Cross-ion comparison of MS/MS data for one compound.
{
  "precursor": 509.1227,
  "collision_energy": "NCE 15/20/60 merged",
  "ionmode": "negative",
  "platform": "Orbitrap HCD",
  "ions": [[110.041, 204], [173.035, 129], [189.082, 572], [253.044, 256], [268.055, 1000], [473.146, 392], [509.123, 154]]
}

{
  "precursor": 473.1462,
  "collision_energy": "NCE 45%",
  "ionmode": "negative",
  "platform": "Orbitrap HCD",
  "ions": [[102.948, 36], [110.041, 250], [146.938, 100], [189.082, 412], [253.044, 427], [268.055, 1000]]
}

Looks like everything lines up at 474.1533 from 509.1227 as [M+Cl]-, 474.1535 from 473.1462 as [M-H]- neutral.
From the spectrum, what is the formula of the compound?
C23H24F2N4O3S
Can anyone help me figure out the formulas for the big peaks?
from the [M-H]- precursor, 110.041 C6H5FN-
Elucidated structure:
Cc1nn(-c2ccc(F)cc2)c(C)c1S(=O)(=O)N1CCC(C(=O)Nc2ccccc2F)CC1
So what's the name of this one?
N-(2-fluorophenyl)-1-{[1-(4-fluorophenyl)-3,5-dimethyl-1H-pyrazol-4-yl]sulfonyl}piperidine-4-carboxamide
